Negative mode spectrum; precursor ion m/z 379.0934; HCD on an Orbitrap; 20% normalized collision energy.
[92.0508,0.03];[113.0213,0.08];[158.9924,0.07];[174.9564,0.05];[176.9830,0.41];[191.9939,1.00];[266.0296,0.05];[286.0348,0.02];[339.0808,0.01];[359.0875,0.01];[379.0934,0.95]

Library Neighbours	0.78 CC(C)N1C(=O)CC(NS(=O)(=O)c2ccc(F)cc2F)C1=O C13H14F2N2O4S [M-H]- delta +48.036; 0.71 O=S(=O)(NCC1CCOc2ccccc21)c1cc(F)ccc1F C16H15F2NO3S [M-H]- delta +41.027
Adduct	[M-H]-
Neutral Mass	380.1006
Candidate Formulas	C18H18F2N2O3S (+0.1 ppm), C23H21ClOS (+1.3 ppm), C10H22F2N4O5S2 (+1.9 ppm), C11H21ClF3N4O3P (+3.9 ppm); 82 CHNOPSFCl formulas within 5 ppm
Formula	C18H18F2N2O3S
Fragments	266.0296 C12H9FNO3S-; 191.9939 C6H4F2NO2S-; 176.9830 C6H3F2O2S-; 158.9924 C6H4FO2S-; 113.0213 C6H3F2-
Rdbe	10
Smiles	Fc1c(F)cccc1S(=O)(=O)N1CCC(C(=O)Nc2ccccc2)CC1
